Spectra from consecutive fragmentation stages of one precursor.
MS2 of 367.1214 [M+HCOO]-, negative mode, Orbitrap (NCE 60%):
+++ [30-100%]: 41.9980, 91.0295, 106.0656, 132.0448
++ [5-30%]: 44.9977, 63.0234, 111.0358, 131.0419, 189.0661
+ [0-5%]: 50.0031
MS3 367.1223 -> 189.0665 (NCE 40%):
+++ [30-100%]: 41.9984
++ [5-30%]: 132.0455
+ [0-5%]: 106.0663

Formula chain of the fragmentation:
C16H17F2N4O4- -(C6H8F2N2O2)-> C10H9N2O2-
{"formula": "C15H16F2N4O2", "smiles": "CNC(=O)c1ccc(C)c(NC(=O)c2cn(C)nc2C(F)F)c1"}
